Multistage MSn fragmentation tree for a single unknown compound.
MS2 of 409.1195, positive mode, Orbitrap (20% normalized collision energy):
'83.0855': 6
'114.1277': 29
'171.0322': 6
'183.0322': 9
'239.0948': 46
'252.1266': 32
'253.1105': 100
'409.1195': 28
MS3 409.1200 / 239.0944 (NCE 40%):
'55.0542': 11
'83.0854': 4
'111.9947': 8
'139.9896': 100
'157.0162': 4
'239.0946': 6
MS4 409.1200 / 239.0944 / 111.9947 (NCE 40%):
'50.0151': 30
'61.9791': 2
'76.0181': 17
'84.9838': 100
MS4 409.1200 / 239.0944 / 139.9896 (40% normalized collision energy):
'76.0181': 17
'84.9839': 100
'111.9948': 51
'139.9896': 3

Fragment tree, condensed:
C19H23Cl2N4O2+, minus C7H7ClN2O gives C12H16ClN2O+, minus C7H13NO gives C5H3ClN+
C19H23Cl2N4O2+, minus C7H7ClN2O gives C12H16ClN2O+, minus C6H13N gives C6H3ClNO+
Adduct	[M+H]+
Formula	C19H22Cl2N4O2
Smiles	n1ccc(C(=O)NC(CC(C)C)CN(C)C(=O)c2ccncc2Cl)c(Cl)c1
